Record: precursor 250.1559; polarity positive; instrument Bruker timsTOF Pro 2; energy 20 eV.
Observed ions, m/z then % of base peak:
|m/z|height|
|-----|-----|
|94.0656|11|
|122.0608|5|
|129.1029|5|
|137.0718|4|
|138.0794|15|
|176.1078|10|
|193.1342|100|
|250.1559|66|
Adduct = [M+H]+
Neutral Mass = 249.1477
Precursor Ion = C13H20N3O2+
Fragments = 193.1342 C11H17N2O+; 138.0794 C7H10N2O+; 94.0656 C6H8N+
Formula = C13H19N3O2
Rdbe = 6
Groups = lactam; secondary amine; pyridine
Name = 4-{[(4,4-dimethyl-2-oxopyrrolidin-3-yl)amino]methyl}-1-methyl-1,2-dihydropyridin-2-one
Smiles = C1(NCc2ccn(C)c(=O)c2)C(=O)NCC1(C)C
